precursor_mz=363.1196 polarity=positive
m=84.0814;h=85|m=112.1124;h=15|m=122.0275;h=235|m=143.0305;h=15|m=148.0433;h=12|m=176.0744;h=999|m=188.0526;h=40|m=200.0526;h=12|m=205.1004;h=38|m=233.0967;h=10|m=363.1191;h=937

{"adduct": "[M+H]+", "candidate_formulas": "C15H20F2N2O4S (+3.1 ppm), C10H15FN8O6 (+6.8 ppm), C14H23F4O2PS (+8.5 ppm), C13H20FN4O5P (-8.9 ppm), C12H20FN6O2PS (+9.2 ppm); 118 CHNOPSFCl formulas within 10 ppm", "formula": "C15H20F2N2O4S", "fragments": "176.0744 C7H14NO2S+; 122.0275 C3H8NO2S+; 84.0814 C5H10N+", "smiles": "CCS(=O)(=O)N1CCC(NC(=O)COc2ccc(F)cc2F)CC1", "name": "2-(2,4-difluorophenoxy)-N-[1-(ethanesulfonyl)piperidin-4-yl]acetamide", "instrument": "Bruker timsTOF Pro 2", "collision_energy": "20 eV", "ccs": "178.5"}
